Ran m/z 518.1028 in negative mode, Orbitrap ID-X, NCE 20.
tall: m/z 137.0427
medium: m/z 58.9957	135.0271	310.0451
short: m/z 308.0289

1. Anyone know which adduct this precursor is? [M-H]-
2. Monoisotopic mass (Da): 519.1093
3. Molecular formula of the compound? C29H26ClNO2S2
4. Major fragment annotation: 310.0451 C18H13ClNS-; 137.0427 C8H9S-; 135.0271 C8H7S-; 58.9957 C2H3S-
5. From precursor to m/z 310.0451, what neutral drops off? C11H12O2S
6. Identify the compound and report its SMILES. O=C(O)CCSC(SCCc1ccccc1)c1ccc(C=Cc2ccnc3cc(Cl)ccc23)cc1
